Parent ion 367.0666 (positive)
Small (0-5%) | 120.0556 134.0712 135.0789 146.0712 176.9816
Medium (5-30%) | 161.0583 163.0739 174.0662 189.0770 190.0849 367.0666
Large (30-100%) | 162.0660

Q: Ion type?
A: [M+H]+
Q: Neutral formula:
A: C15H12F2N4O3S
Q: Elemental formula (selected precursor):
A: C15H13F2N4O3S+
Q: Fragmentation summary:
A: 189.0770 C9H9N4O+, 174.0662 C9H8N3O+, 163.0739 C8H9N3O+, 162.0660 C8H8N3O+, 161.0583 C8H7N3O+
Q: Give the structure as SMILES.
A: O=c1c2c(nc3cc[nH]n13)CCN(S(=O)(=O)c1cc(F)cc(F)c1)C2
Q: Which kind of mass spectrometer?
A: Orbitrap ID-X
Q: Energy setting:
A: NCE 45
